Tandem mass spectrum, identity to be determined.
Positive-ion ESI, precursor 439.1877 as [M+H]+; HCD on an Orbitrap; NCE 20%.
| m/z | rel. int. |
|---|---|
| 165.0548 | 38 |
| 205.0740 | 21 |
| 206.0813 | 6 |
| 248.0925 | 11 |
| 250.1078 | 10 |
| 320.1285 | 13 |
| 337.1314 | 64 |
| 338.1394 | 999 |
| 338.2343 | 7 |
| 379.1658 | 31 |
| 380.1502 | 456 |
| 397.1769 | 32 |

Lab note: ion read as [M+H]+, so M = 439.1877 - 1.0073 = 438.1804 Da.
The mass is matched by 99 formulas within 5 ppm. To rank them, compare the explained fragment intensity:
C17H26N8O4S +1.5 ppm, 100%
C24H26N2O6 +3.1 ppm, 100%
C17H32ClN4O5P +1.2 ppm, 94%
C15H34ClF2N4O2PS +1.7 ppm, 94%
Fragment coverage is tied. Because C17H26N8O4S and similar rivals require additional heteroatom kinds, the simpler C24H26N2O6 is chosen (+3.1 ppm; RDBE 13).
Consistent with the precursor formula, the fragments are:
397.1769 C22H25N2O5+, loss of ketene (C2H2O)
380.1502 C22H22NO5+, loss of C2H5NO
379.1658 C22H23N2O4+, loss of C2H4O2
338.1394 C20H20NO4+, loss of C4H7NO2
165.0548 C9H9O3+, loss of C15H18N2O3
On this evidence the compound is Brasiliamide A (C24H26N2O6), SMILES c1(CC(=CNC(C)=O)N(CC(=O)Cc2ccccc2)C(C)=O)cc(OC)c2c(c1)OCO2.
The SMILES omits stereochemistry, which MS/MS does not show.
